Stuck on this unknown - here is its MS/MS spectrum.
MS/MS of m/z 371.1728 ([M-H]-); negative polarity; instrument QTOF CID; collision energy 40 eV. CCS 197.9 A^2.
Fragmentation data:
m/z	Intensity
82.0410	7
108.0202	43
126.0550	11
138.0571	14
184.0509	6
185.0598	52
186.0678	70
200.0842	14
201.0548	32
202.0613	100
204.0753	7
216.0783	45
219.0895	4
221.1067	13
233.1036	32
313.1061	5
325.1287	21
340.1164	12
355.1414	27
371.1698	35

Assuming [M-H]-, subtracting the adduct gives 371.1728 + 1.0073 = 372.1801 Da for the neutral.
Formula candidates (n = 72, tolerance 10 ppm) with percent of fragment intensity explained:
C19H24N4O4 +0.9 ppm, 99%
C12H24N10O2S -1.0 ppm, 99%
C13H25N8O3P +3.6 ppm, 98%
C12H21FN10O3 +5.0 ppm, 98%
Coverage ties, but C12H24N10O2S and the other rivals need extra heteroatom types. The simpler C19H24N4O4 is right (+0.9 ppm; RDBE 10).
Given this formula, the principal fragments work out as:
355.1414 C18H19N4O4-, loss of CH4
325.1287 C17H17N4O3-, loss of C2H6O
233.1036 C11H13N4O2-, loss of C8H10O2
216.0783 C11H10N3O2-, loss of C8H13NO2
202.0613 C10H8N3O2-, loss of C9H15NO2
186.0678 C10H8N3O-, loss of C9H15NO3
108.0202 C4H2N3O-, loss of C15H21NO3
Each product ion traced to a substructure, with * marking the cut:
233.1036 *Cn1nccc1NC(=O)C1CC(=O)N(CC)C1
108.0202 *C(=O)Nc1ccnn1*
This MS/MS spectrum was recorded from CCN1CC(C(=O)Nc2ccnn2Cc2cccc(OC)c2OC)CC1=O, which has the formula C19H24N4O4.
